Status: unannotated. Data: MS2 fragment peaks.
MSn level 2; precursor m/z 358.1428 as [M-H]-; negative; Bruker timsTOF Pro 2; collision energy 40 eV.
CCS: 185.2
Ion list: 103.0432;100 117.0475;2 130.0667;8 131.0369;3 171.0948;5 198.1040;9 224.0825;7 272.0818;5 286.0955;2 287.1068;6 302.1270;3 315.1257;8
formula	C19H17N7O
smiles	Cc1nn(-c2ccccc2)c(C)c1C(=O)Nc1cccc(-c2nnn[nH]2)c1
name	3,5-dimethyl-1-phenyl-N-[3-(1H-1,2,3,4-tetrazol-5-yl)phenyl]-1H-pyrazole-4-carboxamide
